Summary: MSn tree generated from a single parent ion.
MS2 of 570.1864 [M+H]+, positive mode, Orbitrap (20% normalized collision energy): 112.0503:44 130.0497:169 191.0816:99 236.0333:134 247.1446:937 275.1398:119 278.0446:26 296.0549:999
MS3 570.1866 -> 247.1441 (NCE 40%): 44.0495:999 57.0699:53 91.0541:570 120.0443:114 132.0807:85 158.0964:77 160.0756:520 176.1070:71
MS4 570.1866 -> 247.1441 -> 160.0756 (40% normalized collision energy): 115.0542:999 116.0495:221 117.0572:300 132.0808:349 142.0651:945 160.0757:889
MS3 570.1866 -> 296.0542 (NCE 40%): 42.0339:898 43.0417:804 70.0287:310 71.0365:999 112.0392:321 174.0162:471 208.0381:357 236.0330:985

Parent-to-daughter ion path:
C26H28F4N3O7+ -(C12H9F4NO5)-> C14H19N2O2+ -(C4H9NO)-> C10H10NO+
C26H28F4N3O7+ -(C15H18N2O3)-> C11H10F4NO4+
{"formula": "C26H27F4N3O7", "smiles": "CC(NC(=O)C(=O)Nc1ccccc1C(C)(C)C)C(=O)NC(CC(=O)O)C(=O)COc1c(F)c(F)cc(F)c1F", "name": "Emricasan"}
